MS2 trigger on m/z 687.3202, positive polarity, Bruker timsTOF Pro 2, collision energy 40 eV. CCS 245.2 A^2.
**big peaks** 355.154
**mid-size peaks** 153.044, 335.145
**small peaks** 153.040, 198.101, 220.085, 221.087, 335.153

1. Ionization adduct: [2M+Na]+
2. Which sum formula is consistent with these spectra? C17H21FN4O2
3. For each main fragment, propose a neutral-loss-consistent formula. 355.154 C17H21FN4NaO2+
4. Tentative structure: O=C(C1CC(F)CN1Cc1ccc2cn[nH]c2c1)N1CCOCC1
